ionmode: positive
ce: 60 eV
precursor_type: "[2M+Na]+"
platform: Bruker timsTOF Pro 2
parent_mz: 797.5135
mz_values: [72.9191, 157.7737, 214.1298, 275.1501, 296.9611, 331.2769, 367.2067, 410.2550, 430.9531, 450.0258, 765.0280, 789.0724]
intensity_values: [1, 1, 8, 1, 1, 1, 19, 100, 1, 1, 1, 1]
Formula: C21H33N5O2
Smiles: COC(C)(C)CC(=O)N1CC2(CN(C)CC2c2ccnc(N3CCCC3)n2)C1
